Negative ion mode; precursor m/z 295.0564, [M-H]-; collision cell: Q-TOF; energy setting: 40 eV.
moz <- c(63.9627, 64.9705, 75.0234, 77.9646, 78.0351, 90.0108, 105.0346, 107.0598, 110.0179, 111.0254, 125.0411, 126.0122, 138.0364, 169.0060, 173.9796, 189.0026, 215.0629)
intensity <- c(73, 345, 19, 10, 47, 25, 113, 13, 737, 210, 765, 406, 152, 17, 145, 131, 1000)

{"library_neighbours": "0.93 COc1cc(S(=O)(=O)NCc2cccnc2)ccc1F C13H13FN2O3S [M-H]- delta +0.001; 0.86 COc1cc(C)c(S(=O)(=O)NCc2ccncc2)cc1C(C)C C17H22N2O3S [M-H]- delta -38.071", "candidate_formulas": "C7H12F4N2O6 (+1.8 ppm), C13H13FN2O3S (+2.0 ppm), C9H17F4O2PS (+4.6 ppm), C14H14FO4P (+7.8 ppm); 58 CHNOPSFCl formulas within 10 ppm", "formula": "C13H13FN2O3S", "fragments": "189.0026 C7H6FO3S-, 125.0411 C7H6FO-, 111.0254 C6H4FO-, 110.0179 C6H3FO-, 64.9705 HO2S-", "groups": "methoxy; sulfonamide; benzene ring; pyridine; aryl fluoride", "smiles": "COc1cc(S(=O)(=O)NCc2ccncc2)ccc1F"}
